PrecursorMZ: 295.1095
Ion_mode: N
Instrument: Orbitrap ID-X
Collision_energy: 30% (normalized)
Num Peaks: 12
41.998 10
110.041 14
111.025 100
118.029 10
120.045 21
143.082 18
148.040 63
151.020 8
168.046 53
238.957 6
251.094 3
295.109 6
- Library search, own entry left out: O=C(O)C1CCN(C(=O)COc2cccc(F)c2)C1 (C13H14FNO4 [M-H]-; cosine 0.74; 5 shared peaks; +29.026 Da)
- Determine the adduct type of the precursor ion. [M-H]-
- State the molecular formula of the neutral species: C14H17FN2O4
- Write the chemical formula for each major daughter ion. 148.040 C8H6NO2-, 120.045 C7H6NO-, 111.025 C6H4FO-
- Does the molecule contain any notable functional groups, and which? amide, alcohol, benzene ring, piperidine, aryl fluoride
- SMILES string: NC(=O)C1(O)CCN(C(=O)COc2ccccc2F)CC1
- Compound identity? 1-[2-(2-fluorophenoxy)acetyl]-4-hydroxypiperidine-4-carboxamide
